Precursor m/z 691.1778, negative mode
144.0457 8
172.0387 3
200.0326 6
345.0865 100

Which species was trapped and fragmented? [2M-H]-
Suggest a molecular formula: C18H13F3N2O2
Proposed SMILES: O=C(NCc1cccc(C(F)(F)F)c1)c1cc(=O)[nH]c2ccccc12
Compound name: 2-oxo-N-{[3-(trifluoromethyl)phenyl]methyl}-1,2-dihydroquinoline-4-carboxamide
Instrument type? Bruker timsTOF Pro 2
Collision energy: 40 eV
CCS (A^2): 248.6
